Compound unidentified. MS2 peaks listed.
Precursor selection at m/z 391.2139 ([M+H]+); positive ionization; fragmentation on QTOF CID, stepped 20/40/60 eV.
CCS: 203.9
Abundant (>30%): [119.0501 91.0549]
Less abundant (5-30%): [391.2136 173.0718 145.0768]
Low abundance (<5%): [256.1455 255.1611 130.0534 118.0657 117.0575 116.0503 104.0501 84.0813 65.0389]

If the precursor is [M+H]+, then M = 391.2139 - 1.0073 = 390.2066 Da.
Mass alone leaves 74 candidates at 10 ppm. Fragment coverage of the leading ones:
C20H27FN4O3 -0.2 ppm, 100%
C21H31N2O3P -1.6 ppm, 97%
C23H26N4O2 +2.7 ppm, 99%
Equal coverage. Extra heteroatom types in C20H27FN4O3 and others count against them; C23H26N4O2 stands (+2.7 ppm, RDBE 13).
Main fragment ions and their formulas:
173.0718 C10H9N2O+, loss of C13H18N2O
145.0768 C9H9N2+, loss of C14H18N2O2
130.0534 C8H6N2+, loss of C15H21N2O2
119.0501 C8H7O+, loss of C15H20N4O
91.0549 C7H7+, loss of C16H20N4O2
Note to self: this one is Cc1cccc(C(=O)NC2CCN(C(=O)c3cc(C#N)cc(N(C)C)c3)CC2)c1, C23H26N4O2.
